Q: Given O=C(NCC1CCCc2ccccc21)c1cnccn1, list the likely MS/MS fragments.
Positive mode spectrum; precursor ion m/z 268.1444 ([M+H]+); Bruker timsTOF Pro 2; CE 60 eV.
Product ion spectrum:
mass/charge:
145.1031,143.0865,130.0780,129.0709,128.0629,127.0544,117.0704,115.0550,105.0705,103.0552,91.0551,80.0379,79.0551,79.0298,77.0392
Relative:
4,7,22,41,43,9,47,100,32,16,87,18,5,4,10
ion:
C11H13+,C11H11+,C10H10+,C10H9+,C10H8+,C10H7+,C9H9+,C9H7+,C8H9+,C8H7+,C7H7+,C4H4N2+,C6H7+,C4H3N2+,C6H5+
Collision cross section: 235.1
